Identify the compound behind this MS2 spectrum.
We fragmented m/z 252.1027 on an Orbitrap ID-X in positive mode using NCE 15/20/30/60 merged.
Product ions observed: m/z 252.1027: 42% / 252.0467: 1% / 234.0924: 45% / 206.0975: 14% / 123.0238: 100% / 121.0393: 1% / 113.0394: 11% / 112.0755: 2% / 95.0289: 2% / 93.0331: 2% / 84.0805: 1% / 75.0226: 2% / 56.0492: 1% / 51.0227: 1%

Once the [M+H]+ adduct is accounted for, M = 252.1027 - 1.0073 = 251.0954 Da.
Within 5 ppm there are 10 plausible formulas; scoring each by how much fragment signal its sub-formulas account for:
C13H14FNO3 -1.4 ppm, 99%
C8H15ClFN5O +2.0 ppm, 34%
C6H14FN7OS -4.1 ppm, 36%
C6H11F2N7O2 +4.8 ppm, 66%
Only C13H14FNO3 explains m/z 234.0924, assigning it to C13H13FNO2+; C6H11F2N7O2 does not.
We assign C13H14FNO3, which fits the MS/MS peaks best (-1.4 ppm; RDBE = 7).
Fragment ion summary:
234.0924 C13H13FNO2+, loss of water (H2O)
206.0975 C12H13FNO+, loss of formic acid (or H2O + CO) (CH2O2)
123.0238 C7H4FO+, loss of C6H11NO2
Cleavage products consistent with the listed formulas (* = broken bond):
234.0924 *C(=O)C1CCCN(C(=O)c2ccccc2F)C1
206.0975 *C1CCCN(C(=O)c2ccccc2F)C1
123.0238 *C(=O)c1ccccc1F
Annotation: O=C(O)C1CCCN(C(=O)c2ccccc2F)C1, C13H14FNO3
